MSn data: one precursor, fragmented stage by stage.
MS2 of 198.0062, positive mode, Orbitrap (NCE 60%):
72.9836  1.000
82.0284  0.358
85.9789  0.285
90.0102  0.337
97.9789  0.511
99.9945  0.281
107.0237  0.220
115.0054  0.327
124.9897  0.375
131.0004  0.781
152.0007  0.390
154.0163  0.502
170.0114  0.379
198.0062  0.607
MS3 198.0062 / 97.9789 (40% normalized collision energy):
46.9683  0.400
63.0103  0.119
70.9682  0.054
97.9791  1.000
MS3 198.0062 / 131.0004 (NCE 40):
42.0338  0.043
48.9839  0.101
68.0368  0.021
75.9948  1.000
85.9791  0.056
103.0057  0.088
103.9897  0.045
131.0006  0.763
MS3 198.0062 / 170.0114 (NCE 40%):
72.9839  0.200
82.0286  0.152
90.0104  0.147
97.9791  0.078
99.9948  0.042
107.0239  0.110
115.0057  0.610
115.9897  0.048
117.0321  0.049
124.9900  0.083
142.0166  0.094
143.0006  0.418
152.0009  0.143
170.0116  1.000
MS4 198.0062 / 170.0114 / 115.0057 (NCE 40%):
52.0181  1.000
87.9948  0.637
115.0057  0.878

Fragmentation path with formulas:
C7H5ClN3O2+, minus CO gives C6H5ClN3O+, minus C2HNO gives C4H4ClN2+
Ion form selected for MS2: [M+H]+
Give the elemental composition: C7H4ClN3O2
Inferred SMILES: O=C(O)c1cn2cc(Cl)cnc2n1
